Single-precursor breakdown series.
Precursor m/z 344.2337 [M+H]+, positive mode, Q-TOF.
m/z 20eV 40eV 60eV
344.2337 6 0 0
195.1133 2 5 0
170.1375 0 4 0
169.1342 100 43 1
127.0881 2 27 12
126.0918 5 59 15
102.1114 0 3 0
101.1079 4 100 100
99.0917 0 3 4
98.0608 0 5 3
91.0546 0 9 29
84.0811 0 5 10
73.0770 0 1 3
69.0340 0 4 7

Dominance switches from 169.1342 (C9H17N2O+) to 101.1079 (C5H13N2+) across the collision energy range.
FORMULA	C20H29N3O2
SMILES	CCC(Cc1ccccc1)NC(=O)N1CCCN(C(=O)C2CC2)CC1
